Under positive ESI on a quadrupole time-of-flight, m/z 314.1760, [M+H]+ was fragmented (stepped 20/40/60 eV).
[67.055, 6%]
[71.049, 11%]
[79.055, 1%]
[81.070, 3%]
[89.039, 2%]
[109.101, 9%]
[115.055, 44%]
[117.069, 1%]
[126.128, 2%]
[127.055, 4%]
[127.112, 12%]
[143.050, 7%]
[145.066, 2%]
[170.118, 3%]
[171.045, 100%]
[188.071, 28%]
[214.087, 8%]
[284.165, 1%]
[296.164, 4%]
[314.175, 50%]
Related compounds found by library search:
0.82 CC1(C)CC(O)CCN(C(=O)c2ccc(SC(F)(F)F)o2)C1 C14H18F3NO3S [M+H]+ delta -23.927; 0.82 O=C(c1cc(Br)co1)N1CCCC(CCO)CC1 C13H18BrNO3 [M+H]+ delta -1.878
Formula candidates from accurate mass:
C16H24FNO4 (-0.7 ppm), C11H25ClFN5O2 (+2.1 ppm), C9H24FN7O2S (-2.9 ppm), C19H23NO3 (+3.0 ppm), C16H27NO3S (-7.8 ppm); 26 CHNOPSFCl formulas within 10 ppm
What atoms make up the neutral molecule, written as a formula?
C19H23NO3
Tentative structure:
CC(CCC1CCCO1)NC(=O)c1occc1-c1ccccc1
